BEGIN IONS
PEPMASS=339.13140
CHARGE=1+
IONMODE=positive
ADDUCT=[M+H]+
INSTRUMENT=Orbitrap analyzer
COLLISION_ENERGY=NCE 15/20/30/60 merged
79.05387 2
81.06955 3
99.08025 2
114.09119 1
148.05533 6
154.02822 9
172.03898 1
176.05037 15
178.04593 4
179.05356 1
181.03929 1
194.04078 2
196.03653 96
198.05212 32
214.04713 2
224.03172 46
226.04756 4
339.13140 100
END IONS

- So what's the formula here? C17H17F3N2O2
- SMILES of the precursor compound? O=C(NCC1CCCOC1)c1cnc2ccccc2c1C(F)(F)F
